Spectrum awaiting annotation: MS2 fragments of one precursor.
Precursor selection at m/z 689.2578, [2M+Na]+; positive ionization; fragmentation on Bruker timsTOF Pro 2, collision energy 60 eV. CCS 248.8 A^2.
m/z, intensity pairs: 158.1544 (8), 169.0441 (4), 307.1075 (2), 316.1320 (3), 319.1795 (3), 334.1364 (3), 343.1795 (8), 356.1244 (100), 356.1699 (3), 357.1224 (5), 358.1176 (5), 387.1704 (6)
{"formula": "C16H19F4NO2", "smiles": "CC(C)(c1ccc(C(=O)N2CC(F)CC2CO)cc1)C(F)(F)F", "name": "[(2S,4S)-4-fluoro-1-[4-(1,1,1-trifluoro-2-methylpropan-2-yl)benzoyl]pyrrolidin-2-yl]methanol"}
